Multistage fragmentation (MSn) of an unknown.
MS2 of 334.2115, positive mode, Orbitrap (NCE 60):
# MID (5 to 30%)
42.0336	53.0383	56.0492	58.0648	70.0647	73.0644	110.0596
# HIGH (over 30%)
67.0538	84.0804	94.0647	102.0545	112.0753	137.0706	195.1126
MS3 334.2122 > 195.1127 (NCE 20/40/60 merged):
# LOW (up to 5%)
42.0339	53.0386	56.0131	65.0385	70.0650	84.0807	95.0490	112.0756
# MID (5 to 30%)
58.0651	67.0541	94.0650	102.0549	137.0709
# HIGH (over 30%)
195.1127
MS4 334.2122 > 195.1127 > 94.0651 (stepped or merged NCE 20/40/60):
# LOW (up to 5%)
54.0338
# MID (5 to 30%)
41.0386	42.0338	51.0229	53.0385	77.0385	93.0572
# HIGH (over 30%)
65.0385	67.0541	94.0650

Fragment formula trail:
C18H28N3O3+ -(C8H13NO)-> C10H15N2O2+ -(C4H7NO2)-> C6H8N+
{"adduct": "[M+H]+", "formula": "C18H27N3O3", "smiles": "COCC(C)NC(=O)C1CCCN(C(=O)Nc2cccc(C)c2)C1"}
